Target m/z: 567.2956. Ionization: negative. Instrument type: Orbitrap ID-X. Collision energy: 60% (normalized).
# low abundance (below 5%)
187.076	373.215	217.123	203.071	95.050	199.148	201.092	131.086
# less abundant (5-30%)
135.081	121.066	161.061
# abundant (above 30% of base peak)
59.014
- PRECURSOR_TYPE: [M-H]-
- What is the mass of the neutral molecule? 568.3036
- Formula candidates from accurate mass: C33H44O8 (-1.3 ppm), C30H50ClN2O2PS (+1.7 ppm), C33H48Cl2F2O (-3.8 ppm); 158 CHNOPSFCl formulas within 5 ppm
- Elemental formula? C33H44O8
- Key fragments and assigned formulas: 161.061 C10H9O2-, 135.081 C9H11O-, 121.066 C8H9O-, 59.014 C2H3O2-
- Compound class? Lipids and lipid-like molecules > Steroids and steroid derivatives > Steroid esters
- Translate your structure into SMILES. CC(=O)OC1CC2(C)C(CCC3C4(C)C=CC(=O)C(C)C4C(OC(C)=O)C(=O)C32C)C1=C(CCC=C(C)C)C(=O)O
- What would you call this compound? helvolic acid
